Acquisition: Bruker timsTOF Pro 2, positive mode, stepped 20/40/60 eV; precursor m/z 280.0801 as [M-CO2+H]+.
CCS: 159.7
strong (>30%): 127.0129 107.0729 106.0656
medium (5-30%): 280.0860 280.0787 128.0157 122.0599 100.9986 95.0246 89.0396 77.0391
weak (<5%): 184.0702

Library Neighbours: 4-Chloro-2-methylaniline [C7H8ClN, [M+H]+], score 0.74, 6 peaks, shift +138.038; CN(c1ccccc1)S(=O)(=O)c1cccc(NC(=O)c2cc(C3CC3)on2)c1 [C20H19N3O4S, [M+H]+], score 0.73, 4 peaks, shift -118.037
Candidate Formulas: C15H14FNO4S (-0.3 ppm), C13H20Cl2NO2P (+5.5 ppm), C13H11F2N5OS (-8.0 ppm); 71 CHNOPSFCl formulas within 10 ppm
Formula: C15H14FNO4S
Precursor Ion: C14H15FNO2S+
Fragments: 122.0599 C7H8NO+, 107.0729 C7H9N+, 106.0656 C7H8N+
Diagnostic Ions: 77.0391 = phenyl
Smiles: Cc1cc(C(=O)O)ccc1NS(=O)(=O)c1cc(F)ccc1C
